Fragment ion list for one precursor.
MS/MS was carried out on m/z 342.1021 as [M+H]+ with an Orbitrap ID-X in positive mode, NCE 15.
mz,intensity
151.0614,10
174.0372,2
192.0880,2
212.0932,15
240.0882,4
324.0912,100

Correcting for [M+H]+, the parent compound comes out at 342.1021 - 1.0073 = 341.0948 Da.
The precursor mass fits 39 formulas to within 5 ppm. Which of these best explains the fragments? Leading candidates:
C8H17ClFN9OS -0.3 ppm, 99%
C16H15N5O2S +0.5 ppm, 100%
C13H16FN5O3S -2.8 ppm, 97%
C11H10F3N9O -3.6 ppm, 98%
C9H18ClFN7O2P +4.7 ppm, 99%
Same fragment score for C16H15N5O2S and C8H17ClFN9OS; reported formula C16H15N5O2S (error +0.5 ppm, RDBE 12).
Main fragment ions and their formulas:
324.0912 C16H14N5OS+, loss of water (H2O)
240.0882 C12H10N5O+, loss of C4H6OS
212.0932 C11H10N5+, loss of C5H6O2S
Fragment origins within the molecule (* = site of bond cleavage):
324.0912 *C(CNc1ncnc2c1ncn2C)c1ccc(-c2cccs2)o1
240.0882 *c1ccc(C(*)CNc2ncnc3c2ncn3C)o1
Conclusion: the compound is Cn1cnc2c(NCC(O)c3ccc(-c4cccs4)o3)ncnc21, formula C16H15N5O2S.
